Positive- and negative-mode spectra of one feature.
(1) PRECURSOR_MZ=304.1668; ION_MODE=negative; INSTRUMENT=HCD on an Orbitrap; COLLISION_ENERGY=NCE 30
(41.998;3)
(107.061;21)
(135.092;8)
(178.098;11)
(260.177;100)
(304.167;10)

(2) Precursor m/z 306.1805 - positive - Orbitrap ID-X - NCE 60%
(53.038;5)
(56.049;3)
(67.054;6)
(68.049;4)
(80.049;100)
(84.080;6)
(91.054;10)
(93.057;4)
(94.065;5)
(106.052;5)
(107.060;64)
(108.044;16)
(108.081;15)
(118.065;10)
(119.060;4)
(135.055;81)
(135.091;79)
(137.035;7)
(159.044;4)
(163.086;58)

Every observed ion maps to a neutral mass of 305.1741 from 304.1668 as [M-H]-; 305.1732 from 306.1805 as [M+H]+.
Question: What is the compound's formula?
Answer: C16H23N3O3
Question: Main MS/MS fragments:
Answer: from the [M-H]- precursor, 260.177 C15H22N3O-; 178.098 C9H12N3O-; 135.092 C8H11N2-; 107.061 C6H7N2-; 41.998 CNO-
Question: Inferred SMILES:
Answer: CCn1cc(C(=O)N2CCCCC2CC(=O)O)c(C2CC2)n1
